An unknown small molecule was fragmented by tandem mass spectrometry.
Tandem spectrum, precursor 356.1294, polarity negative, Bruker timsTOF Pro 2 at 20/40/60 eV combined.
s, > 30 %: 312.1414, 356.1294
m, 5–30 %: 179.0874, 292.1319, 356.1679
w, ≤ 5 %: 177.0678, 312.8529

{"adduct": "[M-H]-", "formula": "C20H20FNO4", "smiles": "O=C(O)c1ccc(C(=O)NCC2(c3cccc(F)c3)CCOCC2)cc1"}
